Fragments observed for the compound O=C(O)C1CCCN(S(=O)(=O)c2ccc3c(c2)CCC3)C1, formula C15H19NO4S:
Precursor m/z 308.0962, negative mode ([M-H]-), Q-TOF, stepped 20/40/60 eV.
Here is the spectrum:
264.106:999 <C14H18NO2S->; 308.097:214 <C15H18NO4S->; 181.032:179 <C9H9O2S->; 196.043:125 <C9H10NO2S->; 129.023:23
CCS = 176.9
